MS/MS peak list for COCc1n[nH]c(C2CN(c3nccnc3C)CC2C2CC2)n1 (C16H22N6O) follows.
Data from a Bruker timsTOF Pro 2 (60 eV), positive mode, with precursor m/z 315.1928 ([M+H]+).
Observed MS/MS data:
# medium (5-30%)
172.0872
# strong (30-100%)
77.0396 / 91.0548 / 93.0452 / 122.0718 / 133.0636 / 146.0722 / 160.0882
Collision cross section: 173.4
